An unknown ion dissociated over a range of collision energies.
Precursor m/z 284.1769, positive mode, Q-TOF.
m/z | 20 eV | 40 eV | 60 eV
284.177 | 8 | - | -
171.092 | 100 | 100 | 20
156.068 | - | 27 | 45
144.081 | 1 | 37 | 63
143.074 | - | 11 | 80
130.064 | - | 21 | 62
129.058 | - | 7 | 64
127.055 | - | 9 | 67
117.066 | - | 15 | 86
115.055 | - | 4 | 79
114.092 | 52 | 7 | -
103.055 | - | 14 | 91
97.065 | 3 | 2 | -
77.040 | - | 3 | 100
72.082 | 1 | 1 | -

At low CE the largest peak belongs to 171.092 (C11H11N2+); by high CE, 77.040 (C6H5+) is largest.
1. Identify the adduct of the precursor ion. [M+H]+
2. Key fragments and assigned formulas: 171.092 C11H11N2+, 156.068 C10H8N2+, 144.081 C10H10N+, 143.074 C10H9N+, 130.064 C9H8N+, 129.058 C9H7N+, 114.092 C6H12NO+, 103.055 C8H7+
3. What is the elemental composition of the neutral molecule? C17H21N3O
4. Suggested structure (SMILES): CC(NC(=O)CCC1CC1)c1cccc(-n2cccn2)c1
